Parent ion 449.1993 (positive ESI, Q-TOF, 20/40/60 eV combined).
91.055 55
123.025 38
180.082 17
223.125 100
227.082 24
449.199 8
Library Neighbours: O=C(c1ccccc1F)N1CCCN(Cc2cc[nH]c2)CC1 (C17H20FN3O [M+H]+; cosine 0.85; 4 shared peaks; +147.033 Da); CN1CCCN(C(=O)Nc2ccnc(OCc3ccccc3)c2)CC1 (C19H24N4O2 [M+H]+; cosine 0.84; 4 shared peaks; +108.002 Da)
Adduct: [M+H]+
Neutral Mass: 448.1911
Candidate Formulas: C16H27F2N8O3P (+1.9 ppm), C25H25FN4O3 (+2.1 ppm), C15H31F2N4O7P (+4.9 ppm), C19H30ClFN4O5 (+7.0 ppm), C27H26F2N2O2 (-9.4 ppm); 191 CHNOPSFCl formulas within 10 ppm
Formula: C25H25FN4O3
Fragments: 227.082 C13H11N2O2+, 223.125 C12H16FN2O+, 180.082 C10H11FNO+, 123.025 C7H4FO+
Rdbe: 15
Smiles: O=C(Nc1cccn(Cc2ccccc2)c1=O)N1CCCN(C(=O)c2ccccc2F)CC1
